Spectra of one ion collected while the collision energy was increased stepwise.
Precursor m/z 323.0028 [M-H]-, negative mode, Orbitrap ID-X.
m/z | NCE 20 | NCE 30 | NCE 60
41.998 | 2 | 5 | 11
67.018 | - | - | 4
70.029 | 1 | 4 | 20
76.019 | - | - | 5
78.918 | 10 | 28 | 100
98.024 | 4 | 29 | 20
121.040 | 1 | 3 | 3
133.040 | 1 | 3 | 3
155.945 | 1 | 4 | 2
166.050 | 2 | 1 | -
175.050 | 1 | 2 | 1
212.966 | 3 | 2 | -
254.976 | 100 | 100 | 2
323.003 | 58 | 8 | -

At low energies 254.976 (C9H8BrN2O2-) dominates the spectrum; 78.918 (Br-) does so at high energies.
Fragments	254.976 C9H8BrN2O2-; 98.024 C4H4NO2-; 78.918 Br-; 70.029 C3H4NO-; 41.998 CNO-
Formula	C13H13BrN2O3
Smiles	CC(O)(CNC(=O)c1cncc(Br)c1)c1ccco1
